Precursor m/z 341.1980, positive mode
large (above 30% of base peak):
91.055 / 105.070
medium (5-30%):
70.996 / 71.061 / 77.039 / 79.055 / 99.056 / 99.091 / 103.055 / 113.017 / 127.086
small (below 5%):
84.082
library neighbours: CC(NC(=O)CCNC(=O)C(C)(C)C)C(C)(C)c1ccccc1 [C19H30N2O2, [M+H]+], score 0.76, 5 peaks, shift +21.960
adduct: [M+H]+
candidate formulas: C13H30Cl2N6 (-0.5 ppm), C19H24N4O2 (+2.3 ppm), C17H29N2O3P (-2.5 ppm); 37 CHNOPSFCl formulas within 10 ppm
formula: C19H24N4O2
fragments: 105.070 C8H9+, 91.055 C7H7+, 79.055 C6H7+
smiles: O=C(CCc1ccccc1)N1CCCN(c2nc(C3CC3)no2)CC1
instrument: Bruker timsTOF Pro 2
collision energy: 60 eV
ccs: 174.7
